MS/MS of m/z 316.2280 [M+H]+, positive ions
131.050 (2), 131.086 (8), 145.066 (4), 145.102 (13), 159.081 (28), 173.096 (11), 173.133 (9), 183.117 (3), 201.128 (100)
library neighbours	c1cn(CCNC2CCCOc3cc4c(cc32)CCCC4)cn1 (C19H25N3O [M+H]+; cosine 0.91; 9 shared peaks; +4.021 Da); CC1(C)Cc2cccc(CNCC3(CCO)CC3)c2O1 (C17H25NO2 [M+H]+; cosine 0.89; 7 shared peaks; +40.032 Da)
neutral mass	315.2198
formula	C20H29NO2
groups	alcohol, secondary amine, benzene ring
smiles	OC1CCC(NC2CCCOc3cc4c(cc32)CCCC4)CC1
instrument	Bruker timsTOF Pro 2
collision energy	40 eV
ccs	182.9
